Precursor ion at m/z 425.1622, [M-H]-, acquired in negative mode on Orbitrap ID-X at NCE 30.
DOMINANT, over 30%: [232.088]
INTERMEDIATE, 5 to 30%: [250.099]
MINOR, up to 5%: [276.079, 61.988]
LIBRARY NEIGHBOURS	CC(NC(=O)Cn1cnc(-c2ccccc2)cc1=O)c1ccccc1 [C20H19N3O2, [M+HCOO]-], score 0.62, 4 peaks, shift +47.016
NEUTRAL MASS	426.1692
CANDIDATE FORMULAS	C10H23F5N10OS (-0.6 ppm), C25H22N4O3 (+0.7 ppm), C17H32ClN2O6P (+1.9 ppm), C22H28F2O4S (+4.3 ppm); 88 CHNOPSFCl formulas within 5 ppm
FORMULA	C25H22N4O3
RDBE	17
GROUPS	amide, methoxy, benzene ring, pyridine, pyrimidine
SMILES	n1cc(C(=O)NCc2cc(OC)cc(OC)c2)c(-c2ccncc2)nc1-c1ccccc1
